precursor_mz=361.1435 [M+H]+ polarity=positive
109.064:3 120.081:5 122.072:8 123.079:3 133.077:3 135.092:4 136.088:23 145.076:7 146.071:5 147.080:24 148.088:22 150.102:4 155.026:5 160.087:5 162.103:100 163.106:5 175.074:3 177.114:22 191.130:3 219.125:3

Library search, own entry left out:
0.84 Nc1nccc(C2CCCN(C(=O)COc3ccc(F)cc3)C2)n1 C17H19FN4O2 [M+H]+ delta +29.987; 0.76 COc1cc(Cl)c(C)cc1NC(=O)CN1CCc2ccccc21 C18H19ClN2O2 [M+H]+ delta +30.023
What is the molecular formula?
C18H21ClN4O2
Write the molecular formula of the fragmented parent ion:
C18H22ClN4O2+
Molecular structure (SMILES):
C1CCN(C(=O)COc2ccc(Cl)c(C)c2)CC1c1ccnc(N)n1
Instrument:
Bruker timsTOF Pro 2
Collision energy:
40 eV
Collision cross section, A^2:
173.5
